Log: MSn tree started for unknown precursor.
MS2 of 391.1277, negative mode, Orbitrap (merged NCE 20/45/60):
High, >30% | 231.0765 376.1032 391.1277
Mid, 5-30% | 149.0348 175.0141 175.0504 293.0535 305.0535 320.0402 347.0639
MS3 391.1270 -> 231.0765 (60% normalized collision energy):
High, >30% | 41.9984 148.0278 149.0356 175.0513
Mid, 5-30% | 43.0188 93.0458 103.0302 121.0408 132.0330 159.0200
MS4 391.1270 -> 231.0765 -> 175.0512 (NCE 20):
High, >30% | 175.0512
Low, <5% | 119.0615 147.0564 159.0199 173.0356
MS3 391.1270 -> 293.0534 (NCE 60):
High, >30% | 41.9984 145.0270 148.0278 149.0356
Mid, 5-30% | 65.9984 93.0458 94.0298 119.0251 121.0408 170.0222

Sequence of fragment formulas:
C20H18F3N2O3- -(C8H7F3)-> C12H11N2O3- -(C3H4O)-> C9H7N2O2-
C20H18F3N2O3- -(C3H11FO2)-> C17H7F2N2O-
adduct: [M-H]-
formula: C20H19F3N2O3
smiles: COc1ccc(NC(=O)c2cccc(C(F)(F)F)c2)cc1N1CCCCC1=O
